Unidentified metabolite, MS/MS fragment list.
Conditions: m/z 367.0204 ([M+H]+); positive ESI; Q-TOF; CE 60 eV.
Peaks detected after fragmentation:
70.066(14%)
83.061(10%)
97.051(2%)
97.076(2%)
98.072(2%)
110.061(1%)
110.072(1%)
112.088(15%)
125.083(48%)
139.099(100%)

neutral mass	366.0120
formula	C12H13Cl2FN4O2S
groups	aniline nitrogen, sulfonamide, benzene ring, aryl fluoride, aryl chloride
smiles	CC(C)c1nc(NS(=O)(=O)c2c(Cl)cc(F)cc2Cl)n(C)n1
